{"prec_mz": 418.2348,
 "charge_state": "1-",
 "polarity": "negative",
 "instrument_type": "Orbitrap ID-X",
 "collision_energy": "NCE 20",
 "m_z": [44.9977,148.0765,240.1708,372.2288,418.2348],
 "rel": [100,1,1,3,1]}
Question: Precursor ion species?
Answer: [M+HCOO]-
Question: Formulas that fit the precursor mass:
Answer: C21H31N3O3 (+0.1 ppm), C13H33ClFN7O2 (-0.6 ppm), C17H35F3NO2P (+2.3 ppm); 18 CHNOPSFCl formulas within 5 ppm
Question: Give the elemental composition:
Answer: C21H31N3O3
Question: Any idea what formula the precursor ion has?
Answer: C22H32N3O5-
Question: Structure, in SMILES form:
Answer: O=C(NCC1(N2CCOCC2)CCCCC1)NC1COc2ccccc2C1
